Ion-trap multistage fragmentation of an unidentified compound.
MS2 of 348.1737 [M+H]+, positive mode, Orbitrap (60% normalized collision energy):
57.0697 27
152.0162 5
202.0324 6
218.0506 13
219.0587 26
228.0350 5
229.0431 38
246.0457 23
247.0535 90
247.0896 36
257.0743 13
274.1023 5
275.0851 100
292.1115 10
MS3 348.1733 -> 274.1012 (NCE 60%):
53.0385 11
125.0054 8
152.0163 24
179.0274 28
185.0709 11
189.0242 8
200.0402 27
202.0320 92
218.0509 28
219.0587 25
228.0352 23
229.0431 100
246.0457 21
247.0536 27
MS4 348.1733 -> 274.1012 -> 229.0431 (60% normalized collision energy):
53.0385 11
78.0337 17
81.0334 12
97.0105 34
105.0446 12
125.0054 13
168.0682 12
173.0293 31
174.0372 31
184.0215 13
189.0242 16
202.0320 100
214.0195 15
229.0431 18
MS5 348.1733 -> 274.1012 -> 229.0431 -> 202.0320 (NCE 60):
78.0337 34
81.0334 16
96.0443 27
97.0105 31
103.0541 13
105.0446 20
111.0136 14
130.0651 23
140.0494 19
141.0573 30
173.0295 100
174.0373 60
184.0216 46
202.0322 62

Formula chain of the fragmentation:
C18H26N3O2S+ -(C4H10O)-> C14H16N3OS+ -(C2H7N)-> C12H9N2OS+ -(CHN)-> C11H8NOS+
FORMULA: C18H25N3O2S
SMILES: CCOc1ccc2nc(N3CCC(C(=O)NC(C)(C)C)C3)sc2c1
